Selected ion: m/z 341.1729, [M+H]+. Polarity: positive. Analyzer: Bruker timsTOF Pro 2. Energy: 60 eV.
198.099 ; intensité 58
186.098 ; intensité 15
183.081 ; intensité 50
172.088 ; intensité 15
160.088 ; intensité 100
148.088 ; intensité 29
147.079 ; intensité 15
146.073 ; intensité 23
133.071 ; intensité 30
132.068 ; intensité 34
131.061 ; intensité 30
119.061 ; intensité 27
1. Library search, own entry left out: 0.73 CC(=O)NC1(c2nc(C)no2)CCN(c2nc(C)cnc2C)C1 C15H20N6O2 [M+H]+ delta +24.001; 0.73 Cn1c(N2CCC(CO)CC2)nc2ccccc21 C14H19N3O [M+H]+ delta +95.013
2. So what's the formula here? C17H20N6O2
3. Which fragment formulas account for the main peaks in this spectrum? 160.088 C9H10N3+, 148.088 C8H10N3+, 132.068 C8H8N2+, 131.061 C8H7N2+, 119.061 C7H7N2+
4. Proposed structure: CC(=O)NC1(c2nc(C)no2)CCN(c2nc3ccccc3n2C)C1
